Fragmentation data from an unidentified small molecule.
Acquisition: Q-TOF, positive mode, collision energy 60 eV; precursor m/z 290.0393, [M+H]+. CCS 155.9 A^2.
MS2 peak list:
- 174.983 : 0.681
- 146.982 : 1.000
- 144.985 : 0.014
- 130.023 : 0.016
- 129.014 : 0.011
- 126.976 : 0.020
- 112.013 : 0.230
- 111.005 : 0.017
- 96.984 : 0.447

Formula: C12H10ClF2NO3
Output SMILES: O=C(O)C1CCN(C(=O)c2cc(F)c(F)cc2Cl)C1
